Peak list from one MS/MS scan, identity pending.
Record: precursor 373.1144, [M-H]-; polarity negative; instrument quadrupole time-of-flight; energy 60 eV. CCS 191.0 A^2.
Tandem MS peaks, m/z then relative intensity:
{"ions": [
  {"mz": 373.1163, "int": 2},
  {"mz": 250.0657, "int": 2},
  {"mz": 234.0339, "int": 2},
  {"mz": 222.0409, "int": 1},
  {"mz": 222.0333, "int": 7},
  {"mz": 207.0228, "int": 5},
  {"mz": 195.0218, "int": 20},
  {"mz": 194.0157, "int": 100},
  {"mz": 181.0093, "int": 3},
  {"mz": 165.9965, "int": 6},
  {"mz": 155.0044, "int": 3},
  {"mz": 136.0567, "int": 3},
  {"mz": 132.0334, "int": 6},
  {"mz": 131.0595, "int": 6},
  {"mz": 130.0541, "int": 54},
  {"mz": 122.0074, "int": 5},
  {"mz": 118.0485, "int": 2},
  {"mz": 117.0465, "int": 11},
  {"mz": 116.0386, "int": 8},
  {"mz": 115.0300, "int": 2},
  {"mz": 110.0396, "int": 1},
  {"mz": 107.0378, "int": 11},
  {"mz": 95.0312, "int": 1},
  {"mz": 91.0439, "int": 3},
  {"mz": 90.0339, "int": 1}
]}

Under [M-H]-, neutral M equals 373.1144 + 1.0073 = 374.1217 Da.
Of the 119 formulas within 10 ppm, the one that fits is C18H19FN4O2S (+1.1 ppm, RDBE 11).
MS2 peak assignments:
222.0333 C9H8N3O2S-, loss of C9H10FN
207.0228 C9H7N2O2S-, loss of C9H11FN2
194.0157 C8H6N2O2S-, loss of C10H12FN2
165.9965 C7H4NO2S-, loss of C11H14FN3
130.0541 C8H6N2-, loss of C10H12FN2O2S
122.0074 C6H4NS-, loss of C12H14FN3O2
Here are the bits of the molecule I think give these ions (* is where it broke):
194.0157 *CC1=Nc2ccccc2S(=O)(=O)N1
It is 3-{[4-(4-fluorophenyl)piperazin-1-yl]methyl}-2H-1lambda6,2,4-benzothiadiazine-1,1-dione, C18H19FN4O2S; SMILES string O=S1(=O)NC(CN2CCN(c3ccc(F)cc3)CC2)=Nc2ccccc21.
